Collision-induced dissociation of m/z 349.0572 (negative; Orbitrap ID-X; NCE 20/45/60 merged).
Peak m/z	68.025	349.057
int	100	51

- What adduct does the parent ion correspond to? [M-H]-
- What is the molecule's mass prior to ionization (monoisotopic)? 350.0656
- MolecularFormula: C17H16ClFN2OS
